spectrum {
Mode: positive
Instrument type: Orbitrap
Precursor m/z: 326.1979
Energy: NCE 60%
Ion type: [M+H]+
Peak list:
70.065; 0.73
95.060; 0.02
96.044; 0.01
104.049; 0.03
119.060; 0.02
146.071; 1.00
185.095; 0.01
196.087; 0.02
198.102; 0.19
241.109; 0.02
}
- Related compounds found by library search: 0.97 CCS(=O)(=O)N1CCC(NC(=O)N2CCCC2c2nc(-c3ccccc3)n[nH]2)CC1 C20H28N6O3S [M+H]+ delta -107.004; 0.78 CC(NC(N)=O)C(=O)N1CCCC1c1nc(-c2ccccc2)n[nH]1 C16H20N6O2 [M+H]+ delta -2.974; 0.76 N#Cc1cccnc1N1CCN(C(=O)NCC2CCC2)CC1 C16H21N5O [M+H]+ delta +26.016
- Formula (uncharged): C18H23N5O
- Fragment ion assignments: 198.102 C12H12N3+; 146.071 C8H8N3+; 70.065 C4H8N+
- Hallmark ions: 70.065 = pyrrolinium (proline/pyrrolidine immonium)
- Rings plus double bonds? 10
- What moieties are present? urea; benzene ring; pyrrolidine
- Predicted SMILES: O=C(NC1CCCC1)N1CCCC1c1nc(-c2ccccc2)n[nH]1
